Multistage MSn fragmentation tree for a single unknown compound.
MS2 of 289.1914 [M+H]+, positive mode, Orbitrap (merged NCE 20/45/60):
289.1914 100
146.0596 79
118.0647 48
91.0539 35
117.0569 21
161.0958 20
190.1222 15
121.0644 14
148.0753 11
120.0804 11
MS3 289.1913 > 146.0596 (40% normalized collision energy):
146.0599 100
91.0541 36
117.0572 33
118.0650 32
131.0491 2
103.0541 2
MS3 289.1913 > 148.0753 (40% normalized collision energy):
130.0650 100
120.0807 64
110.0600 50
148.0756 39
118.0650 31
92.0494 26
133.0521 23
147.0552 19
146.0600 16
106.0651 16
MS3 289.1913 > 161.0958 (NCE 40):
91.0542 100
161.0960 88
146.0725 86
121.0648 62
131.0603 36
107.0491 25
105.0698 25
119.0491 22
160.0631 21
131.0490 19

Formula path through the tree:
C17H25N2O2+ -(C8H17NO)-> C9H8NO+
C17H25N2O2+ -(C8H15NO)-> C9H10NO+
1. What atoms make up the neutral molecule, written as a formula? C17H24N2O2
2. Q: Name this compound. [1-(2-cyclopropylpyridine-3-carbonyl)-3-propylpyrrolidin-3-yl]methanol
3. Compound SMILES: CCCC1(CO)CCN(C(=O)c2cccnc2C2CC2)C1
